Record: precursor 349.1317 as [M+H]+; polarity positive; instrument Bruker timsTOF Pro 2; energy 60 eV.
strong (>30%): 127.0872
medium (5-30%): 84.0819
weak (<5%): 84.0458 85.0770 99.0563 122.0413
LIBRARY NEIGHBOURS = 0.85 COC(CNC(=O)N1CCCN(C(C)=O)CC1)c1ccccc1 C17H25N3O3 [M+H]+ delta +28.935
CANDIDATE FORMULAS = C16H17FN4O4 (+3.0 ppm), C16H25FO3S2 (+4.3 ppm), C24H16N2O (-5.3 ppm), C15H20F3N2O2P (+8.5 ppm), C13H19ClF2N6O (-9.4 ppm); 86 CHNOPSFCl formulas within 10 ppm
FORMULA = C16H17FN4O4
NAME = 1-(2-fluorophenyl)-4-hydroxy-N-[3-(2-oxo-1,3-oxazolidin-3-yl)propyl]-1H-pyrazole-3-carboxamide
SMILES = O=C(NCCCN1CCOC1=O)c1nn(-c2ccccc2F)cc1O
